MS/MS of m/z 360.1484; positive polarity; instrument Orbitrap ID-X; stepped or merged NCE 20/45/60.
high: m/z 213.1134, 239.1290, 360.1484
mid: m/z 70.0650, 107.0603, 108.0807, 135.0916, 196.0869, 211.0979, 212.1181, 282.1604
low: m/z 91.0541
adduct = [M+H]+
formula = C17H21N5O2S
smiles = CS(=O)(=O)NC1CC(Nc2nc(-c3cccnc3)nc3c2CCC3)C1
